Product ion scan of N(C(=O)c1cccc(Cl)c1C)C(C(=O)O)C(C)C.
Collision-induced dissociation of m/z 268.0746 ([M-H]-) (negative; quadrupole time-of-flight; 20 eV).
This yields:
M/Z	Abund	label
125.016	23	C7H6Cl-
188.108	21	C12H14NO-
224.084	61	C12H15ClNO-
268.074	100	C13H15ClNO3-
CCS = 229.7
